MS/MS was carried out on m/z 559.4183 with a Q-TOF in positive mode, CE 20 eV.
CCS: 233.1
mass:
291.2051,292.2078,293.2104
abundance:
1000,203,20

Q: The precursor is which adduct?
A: [2M+Na]+
Q: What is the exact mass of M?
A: 268.2151
Q: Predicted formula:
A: C15H28N2O2
Q: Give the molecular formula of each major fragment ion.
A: 291.2051 C15H28N2NaO2+
